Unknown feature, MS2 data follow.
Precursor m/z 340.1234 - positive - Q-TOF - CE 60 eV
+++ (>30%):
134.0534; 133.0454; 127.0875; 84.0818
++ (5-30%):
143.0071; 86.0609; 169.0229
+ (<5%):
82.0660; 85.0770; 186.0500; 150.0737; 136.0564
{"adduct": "[M+H]+", "formula": "C16H19ClFN3O2", "smiles": "CC1C(=O)NCCCN1C(=O)NC1CC1c1c(F)cccc1Cl", "name": "N-[(1R,2S)-2-(2-chloro-6-fluorophenyl)cyclopropyl]-2-methyl-3-oxo-1,4-diazepane-1-carboxamide"}
